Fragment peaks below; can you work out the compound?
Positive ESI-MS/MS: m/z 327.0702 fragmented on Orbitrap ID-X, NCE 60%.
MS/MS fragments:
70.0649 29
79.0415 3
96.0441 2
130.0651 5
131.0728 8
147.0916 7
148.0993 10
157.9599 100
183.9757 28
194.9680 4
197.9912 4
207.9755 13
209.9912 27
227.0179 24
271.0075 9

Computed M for [M+H]+: 327.0702 - 1.0073 = 326.0629
The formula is C14H19BrN2O2 (-0.2 ppm, RDBE 6).
Top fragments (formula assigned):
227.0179 C9H12BrN2+, loss of a Boc group, as isobutene + CO2 (C5H8O2)
209.9912 C9H9BrN+, loss of C5H11NO2
183.9757 C7H7BrN+, loss of C7H13NO2
157.9599 C5H5BrN+, loss of C9H15NO2
70.0649 C4H8N+, loss of C10H12BrNO2; pyrrolinium (proline/pyrrolidine immonium)
Substructure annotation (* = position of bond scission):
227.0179 *N1CCCC1c1cncc(Br)c1
209.9912 *CCCC(*)c1cncc(Br)c1
183.9757 *CC(*)c1cncc(Br)c1
157.9599 *c1cncc(Br)c1
The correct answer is (R)-tert-butyl 2-(5-bromopyridin-3-yl)pyrrolidine-1-carboxylate, C14H19BrN2O2, SMILES CC(C)(C)OC(=O)N1CCCC1c1cncc(Br)c1.
